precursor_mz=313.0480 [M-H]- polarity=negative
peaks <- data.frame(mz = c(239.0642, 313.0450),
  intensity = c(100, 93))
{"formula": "C16H14N2OS2", "precursor_ion": "C16H13N2OS2-", "instrument": "Orbitrap ID-X", "collision_energy": "20% (normalized)"}
